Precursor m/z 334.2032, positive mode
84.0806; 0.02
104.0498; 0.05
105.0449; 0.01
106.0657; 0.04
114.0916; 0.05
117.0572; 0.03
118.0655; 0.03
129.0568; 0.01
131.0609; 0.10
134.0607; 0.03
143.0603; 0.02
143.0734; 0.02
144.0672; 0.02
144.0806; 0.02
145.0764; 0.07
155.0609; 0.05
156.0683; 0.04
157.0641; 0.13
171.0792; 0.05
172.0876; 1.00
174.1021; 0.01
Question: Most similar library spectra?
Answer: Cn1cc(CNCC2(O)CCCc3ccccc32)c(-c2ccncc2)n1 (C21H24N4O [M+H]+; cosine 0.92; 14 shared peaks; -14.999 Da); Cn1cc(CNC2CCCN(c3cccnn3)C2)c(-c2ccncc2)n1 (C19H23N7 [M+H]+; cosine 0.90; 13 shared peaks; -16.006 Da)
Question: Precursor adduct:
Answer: [M+H]+
Question: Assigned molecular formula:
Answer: C20H23N5
Question: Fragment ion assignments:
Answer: 172.0876 C10H10N3+; 171.0792 C10H9N3+; 157.0641 C9H7N3+; 155.0609 C10H7N2+; 145.0764 C9H9N2+
Question: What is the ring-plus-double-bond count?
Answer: 12
Question: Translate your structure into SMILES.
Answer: Cn1cc(CN2CC(N)C(c3ccccc3)C2)c(-c2ccncc2)n1
Question: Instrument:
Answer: Bruker timsTOF Pro 2
Question: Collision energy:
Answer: 40 eV
Question: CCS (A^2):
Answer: 183.0
